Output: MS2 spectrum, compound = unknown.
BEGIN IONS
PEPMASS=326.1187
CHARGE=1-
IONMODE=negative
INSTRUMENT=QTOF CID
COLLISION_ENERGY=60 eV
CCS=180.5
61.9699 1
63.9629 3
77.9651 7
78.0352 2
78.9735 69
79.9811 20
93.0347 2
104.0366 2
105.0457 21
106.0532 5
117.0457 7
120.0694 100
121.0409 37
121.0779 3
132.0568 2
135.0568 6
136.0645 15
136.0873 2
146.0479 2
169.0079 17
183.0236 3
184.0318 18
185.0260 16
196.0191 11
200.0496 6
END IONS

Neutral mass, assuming [M-H]-: 326.1187 + 1.0073 = 327.1260 Da.
Of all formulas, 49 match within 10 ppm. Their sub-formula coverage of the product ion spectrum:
C13H19FN5O2P -0.2 ppm, 88%
C14H21N3O4S +2.1 ppm, 96%
C13H26ClNO4S -3.5 ppm, 90%
Best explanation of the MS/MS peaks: C14H21N3O4S (+2.1 ppm, RDBE 6).
Working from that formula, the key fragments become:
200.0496 C7H10N3O2S-, loss of C7H10O2
196.0191 C7H6N3O2S-, loss of C7H14O2
184.0318 C7H8N2O2S-, loss of C7H12NO2
169.0079 C6H5N2O2S-, loss of C8H15NO2
120.0694 C7H8N2-, loss of C7H12NO4S
117.0457 C7H5N2-, loss of C7H15NO4S
79.9811 H2NO2S-, loss of C14H18N2O2
78.9735 HNO2S-, loss of C14H19N2O2
77.9651 NO2S-, loss of C14H20N2O2
All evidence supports C14H21N3O4S with the connectivity CNc1ccc(S(N)(=O)=O)cc1NC(=O)CC1(OC)CCC1.
